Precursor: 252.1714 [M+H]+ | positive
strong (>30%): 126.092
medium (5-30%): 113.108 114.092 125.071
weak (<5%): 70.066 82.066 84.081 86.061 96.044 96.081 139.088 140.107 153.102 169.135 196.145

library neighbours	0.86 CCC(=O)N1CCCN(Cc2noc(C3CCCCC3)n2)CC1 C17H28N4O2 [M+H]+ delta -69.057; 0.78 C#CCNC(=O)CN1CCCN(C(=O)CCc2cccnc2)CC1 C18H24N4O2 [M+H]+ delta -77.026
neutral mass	251.1634
formula	C13H21N3O2
rdbe	5
smiles	CCC(=O)N1CCCN(Cc2cc(C)on2)CC1
instrument	Bruker timsTOF Pro 2
collision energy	40 eV
ccs	156.4
